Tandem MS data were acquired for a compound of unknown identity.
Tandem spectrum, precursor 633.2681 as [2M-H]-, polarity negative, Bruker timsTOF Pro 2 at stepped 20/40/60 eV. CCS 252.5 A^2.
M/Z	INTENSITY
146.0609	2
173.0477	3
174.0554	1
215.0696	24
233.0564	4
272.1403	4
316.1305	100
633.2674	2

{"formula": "C16H19N3O4", "rdbe": "9", "name": "3-{[1-(3-tert-butyl-1,2,4-oxadiazol-5-yl)ethyl]carbamoyl}benzoic acid", "smiles": "CC(NC(=O)c1cccc(C(=O)O)c1)c1nc(C(C)(C)C)no1"}
